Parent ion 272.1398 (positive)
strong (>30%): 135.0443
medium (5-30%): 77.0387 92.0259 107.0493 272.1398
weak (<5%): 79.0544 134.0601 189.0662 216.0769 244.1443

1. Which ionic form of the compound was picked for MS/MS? [M+H]+
2. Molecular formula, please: C15H17N3O2
3. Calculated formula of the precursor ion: C15H18N3O2+
4. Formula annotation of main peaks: 107.0493 C7H7O+, 92.0259 C4H2N3+, 77.0387 C6H5+
5. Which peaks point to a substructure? 77.0387 = phenyl
6. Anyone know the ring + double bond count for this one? 9
7. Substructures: methoxy, nitrile, benzene ring
8. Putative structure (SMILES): COc1ccc(-c2nc(C#N)c(NCC(C)C)o2)cc1
9. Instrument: Bruker timsTOF Pro 2
10. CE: stepped 20/40/60 eV
11. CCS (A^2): 170.2
